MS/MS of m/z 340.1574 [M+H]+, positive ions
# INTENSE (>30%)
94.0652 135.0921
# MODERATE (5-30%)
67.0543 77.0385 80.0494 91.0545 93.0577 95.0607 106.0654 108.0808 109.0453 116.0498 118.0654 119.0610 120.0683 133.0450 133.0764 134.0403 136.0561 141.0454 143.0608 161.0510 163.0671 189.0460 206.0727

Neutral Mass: 339.1495
Formula: C18H18FN5O
Precursor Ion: C18H19FN5O+
Rdbe: 12
Groups: amide; benzene ring; pyrazole; aryl fluoride
Smiles: c1cc(-n2cccn2)c(F)cc1C(=O)NC1CCCc2c1cnn2C
Instrument: Bruker timsTOF Pro 2
Collision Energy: 60 eV
Ccs: 188.7
